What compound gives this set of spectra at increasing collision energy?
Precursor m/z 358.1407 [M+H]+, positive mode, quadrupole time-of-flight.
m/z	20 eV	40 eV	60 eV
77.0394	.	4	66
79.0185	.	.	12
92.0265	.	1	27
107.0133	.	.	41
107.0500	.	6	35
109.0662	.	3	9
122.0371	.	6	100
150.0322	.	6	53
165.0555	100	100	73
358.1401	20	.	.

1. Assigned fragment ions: 165.0555 C9H9O3+, 107.0500 C7H7O+, 79.0185 C5H3O+, 77.0394 C6H5+
2. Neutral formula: C18H19N3O5
3. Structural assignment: COc1ccc(OC)c(C(=O)N2CC3CC2C3c2ocnc2C(N)=O)c1
